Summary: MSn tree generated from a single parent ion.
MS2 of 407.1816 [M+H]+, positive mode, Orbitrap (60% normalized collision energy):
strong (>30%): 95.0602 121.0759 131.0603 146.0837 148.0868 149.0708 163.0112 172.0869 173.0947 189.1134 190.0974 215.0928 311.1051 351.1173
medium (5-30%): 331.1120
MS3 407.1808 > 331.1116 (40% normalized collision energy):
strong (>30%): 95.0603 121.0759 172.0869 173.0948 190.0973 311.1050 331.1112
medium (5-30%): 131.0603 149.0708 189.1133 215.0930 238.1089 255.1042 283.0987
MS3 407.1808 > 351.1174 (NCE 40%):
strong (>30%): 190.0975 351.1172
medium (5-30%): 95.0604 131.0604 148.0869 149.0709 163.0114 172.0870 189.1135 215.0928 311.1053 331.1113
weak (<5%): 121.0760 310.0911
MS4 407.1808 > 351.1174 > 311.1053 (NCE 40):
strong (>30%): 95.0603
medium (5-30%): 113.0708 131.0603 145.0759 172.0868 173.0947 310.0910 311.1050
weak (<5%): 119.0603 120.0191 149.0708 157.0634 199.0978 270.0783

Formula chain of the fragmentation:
C19H22F3N6O+ -(C4H9F)-> C15H13F2N6O+
C19H22F3N6O+ -(C4H8)-> C15H14F3N6O+ -(F2H2)-> C15H12FN6O+
{"formula": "C19H21F3N6O", "smiles": "Cc1cc(C)n(-c2ccc(NC(=O)c3cnn(C(C)(C)C)c3C(F)(F)F)cn2)n1"}
